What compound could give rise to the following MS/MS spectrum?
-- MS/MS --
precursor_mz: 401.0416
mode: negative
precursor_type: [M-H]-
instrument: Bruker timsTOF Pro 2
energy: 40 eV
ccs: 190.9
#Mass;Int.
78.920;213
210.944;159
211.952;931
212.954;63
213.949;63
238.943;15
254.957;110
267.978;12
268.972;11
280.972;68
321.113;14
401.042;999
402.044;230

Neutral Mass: 402.0492
Precursor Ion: C18H15BrFN4O-
Fragments: 254.957 C9H5BrFN2O-, 211.952 C8H4BrFN-, 210.944 C8H3BrFN-, 78.920 Br-
Diagnostic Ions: 78.920 = bromide
Formula: C18H16BrFN4O
Rdbe: 12
Groups: amide, benzene ring, indole, piperidine, aryl fluoride, aryl bromide
Smiles: O=C(c1cc2c(F)cc(Br)cc2[nH]1)N1CCC(c2cnccn2)CC1
